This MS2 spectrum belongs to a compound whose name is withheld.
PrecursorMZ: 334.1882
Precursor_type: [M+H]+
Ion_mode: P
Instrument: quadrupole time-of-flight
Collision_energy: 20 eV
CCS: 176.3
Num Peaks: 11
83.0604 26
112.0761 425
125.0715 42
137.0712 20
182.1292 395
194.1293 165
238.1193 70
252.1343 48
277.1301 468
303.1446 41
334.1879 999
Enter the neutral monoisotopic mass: 333.1801
PRECURSOR_FORMULA: C16H24N5O3+
Fragment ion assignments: 277.1301 C13H17N4O3+; 182.1292 C9H16N3O+; 112.0761 C6H10NO+
Give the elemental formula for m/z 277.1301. C13H17N4O3+
Precursor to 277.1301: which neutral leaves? C3H7N
What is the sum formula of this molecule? C16H23N5O3
Sum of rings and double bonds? 8
Detected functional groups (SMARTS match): amide; tertiary amine; morpholine; imidazole
Give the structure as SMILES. CCc1ocnc1C(=O)NCC1OCCN(C)C1c1cncn1C
